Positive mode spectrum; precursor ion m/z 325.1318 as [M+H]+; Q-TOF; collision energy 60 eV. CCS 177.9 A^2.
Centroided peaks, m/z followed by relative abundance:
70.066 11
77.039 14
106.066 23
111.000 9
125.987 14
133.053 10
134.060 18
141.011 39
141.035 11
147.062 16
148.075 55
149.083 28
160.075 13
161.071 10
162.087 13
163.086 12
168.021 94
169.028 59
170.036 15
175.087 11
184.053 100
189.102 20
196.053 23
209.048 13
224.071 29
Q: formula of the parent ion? C16H22ClN2O3+. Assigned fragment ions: 196.053 C10H11ClNO+; 189.102 C11H13N2O+; 184.053 C9H11ClNO+; 168.021 C8H7ClNO+; 148.075 C9H10NO+; 141.011 C7H6ClO+; 134.060 C8H8NO+; 106.066 C7H8N+. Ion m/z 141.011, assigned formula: C7H6ClO+. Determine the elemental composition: C16H21ClN2O3. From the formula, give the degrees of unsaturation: 7. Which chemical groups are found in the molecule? carboxylic acid, methoxy, tertiary amine, aniline nitrogen, benzene ring, piperazine, aryl chloride. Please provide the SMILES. COc1ccc(Cl)c(N2CCN(CC3(C(=O)O)CC3)CC2)c1.
